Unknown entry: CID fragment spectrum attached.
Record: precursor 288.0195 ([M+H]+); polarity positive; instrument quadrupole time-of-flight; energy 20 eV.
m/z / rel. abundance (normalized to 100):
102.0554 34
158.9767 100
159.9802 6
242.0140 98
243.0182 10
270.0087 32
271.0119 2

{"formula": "C12H11Cl2NO3", "groups": "carboxylic acid, amide, benzene ring, aryl chloride", "smiles": "O=C(Cc1c(Cl)cccc1Cl)NC1(C(=O)O)CC1"}
